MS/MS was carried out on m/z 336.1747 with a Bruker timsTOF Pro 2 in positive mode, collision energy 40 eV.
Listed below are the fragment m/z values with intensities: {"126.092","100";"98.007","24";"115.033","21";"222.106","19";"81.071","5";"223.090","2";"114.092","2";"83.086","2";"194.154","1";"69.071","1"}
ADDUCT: [M+H]+
FORMULA: C17H25N3O2S
GROUPS: amide; thiazole
SMILES: O=C(NCc1cscn1)C1CCC(NC(=O)C2CCCC2)CC1
